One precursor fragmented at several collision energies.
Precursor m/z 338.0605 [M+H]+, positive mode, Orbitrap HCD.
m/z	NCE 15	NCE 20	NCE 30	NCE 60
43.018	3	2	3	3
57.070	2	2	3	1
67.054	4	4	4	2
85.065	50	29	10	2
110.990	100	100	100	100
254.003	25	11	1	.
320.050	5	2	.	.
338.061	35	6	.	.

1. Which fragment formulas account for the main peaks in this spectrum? 254.003 C11H9ClNO2S+; 110.990 C5H3OS+; 85.065 C5H9O+
2. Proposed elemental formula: C16H16ClNO3S
3. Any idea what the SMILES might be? O=C(Nc1cc(Cl)ccc1OCC1CCCO1)c1cccs1
